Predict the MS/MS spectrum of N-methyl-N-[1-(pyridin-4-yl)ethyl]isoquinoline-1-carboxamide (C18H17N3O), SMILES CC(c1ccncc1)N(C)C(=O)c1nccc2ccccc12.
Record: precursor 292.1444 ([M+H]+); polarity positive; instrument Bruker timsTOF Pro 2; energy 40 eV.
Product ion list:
mz,intensity,formula
80.0496,4,C5H6N+
94.0654,3,C6H8N+
121.0766,100,C7H9N2+
128.0499,6,C9H6N+
135.0920,3,C8H11N2+
136.1001,43,C8H12N2+
Ion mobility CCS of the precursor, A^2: 172.6
